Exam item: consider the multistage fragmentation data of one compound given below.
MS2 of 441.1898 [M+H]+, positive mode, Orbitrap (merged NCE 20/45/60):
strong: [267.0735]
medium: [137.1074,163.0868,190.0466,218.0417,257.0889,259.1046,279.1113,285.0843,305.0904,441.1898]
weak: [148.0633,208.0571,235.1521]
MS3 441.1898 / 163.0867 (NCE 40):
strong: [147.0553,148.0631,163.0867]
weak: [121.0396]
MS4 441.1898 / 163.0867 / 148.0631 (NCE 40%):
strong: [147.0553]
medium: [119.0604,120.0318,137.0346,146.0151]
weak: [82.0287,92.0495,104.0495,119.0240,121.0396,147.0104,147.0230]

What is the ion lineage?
C24H24F3N4O+, minus C15H13F3N2 gives C9H11N2O+, minus CH3 gives C8H8N2O+
- Formula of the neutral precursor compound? C24H23F3N4O
- Canonical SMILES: CC(C)c1ccc(NC(=O)c2c(-c3cc(F)ccc3F)ccnc2N2CCC(F)C2)cn1
- Common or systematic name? Nav1.1 activator 1
